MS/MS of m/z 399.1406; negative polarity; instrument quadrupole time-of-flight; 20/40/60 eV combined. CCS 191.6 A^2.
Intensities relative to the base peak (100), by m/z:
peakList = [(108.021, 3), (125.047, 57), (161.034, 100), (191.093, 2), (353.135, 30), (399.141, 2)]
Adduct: [M+HCOO]-
Formula: C15H17F3N6O
Smiles: NC(=O)c1ncn(C2CCN(c3ccnc(C(F)(F)F)c3)CC2)c1N
